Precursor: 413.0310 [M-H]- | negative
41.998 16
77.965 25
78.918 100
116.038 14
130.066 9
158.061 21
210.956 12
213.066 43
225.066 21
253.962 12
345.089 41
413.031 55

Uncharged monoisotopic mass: 414.0379. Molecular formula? C20H16BrFN2O2. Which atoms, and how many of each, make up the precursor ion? C20H15BrFN2O2-. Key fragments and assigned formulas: 225.066 C13H9N2O2-, 213.066 C12H9N2O2-, 78.918 Br-. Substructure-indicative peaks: 78.918 = bromide, 41.998 = cyanate. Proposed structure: Cn1cc(C(=O)NC2CC2c2ccc(Br)c(F)c2)c2ccccc2c1=O. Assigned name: N-[(1R,2S)-2-(4-bromo-3-fluorophenyl)cyclopropyl]-2-methyl-1-oxo-1,2-dihydroisoquinoline-4-carboxamide. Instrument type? Orbitrap ID-X. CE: stepped or merged NCE 20/30/60.
